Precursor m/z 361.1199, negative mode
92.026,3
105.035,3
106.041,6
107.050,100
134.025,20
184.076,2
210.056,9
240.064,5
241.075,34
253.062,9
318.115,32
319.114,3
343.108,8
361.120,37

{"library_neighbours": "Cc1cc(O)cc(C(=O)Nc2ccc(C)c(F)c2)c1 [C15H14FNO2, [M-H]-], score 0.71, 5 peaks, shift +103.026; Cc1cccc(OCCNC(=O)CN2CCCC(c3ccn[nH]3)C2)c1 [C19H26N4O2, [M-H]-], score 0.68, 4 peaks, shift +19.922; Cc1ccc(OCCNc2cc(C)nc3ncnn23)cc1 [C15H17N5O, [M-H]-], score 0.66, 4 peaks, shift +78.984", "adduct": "[M-H]-", "candidate_formulas": "C21H18N2O4 (+1.4 ppm), C16H19ClN6O2 (+3.8 ppm), C15H19N6O3P (+4.3 ppm); 110 CHNOPSFCl formulas within 10 ppm", "formula": "C21H18N2O4", "fragments": "318.115 C20H16NO3-; 253.062 C14H9N2O3-; 210.056 C13H8NO2-; 134.025 C7H4NO2-; 107.050 C7H7O-", "smiles": "Cc1ccc(O)cc1C(=O)Nc1ccc(Oc2cccc(C(N)=O)c2)cc1", "instrument": "Bruker timsTOF Pro 2", "collision_energy": "40 eV", "ccs": "180.6"}
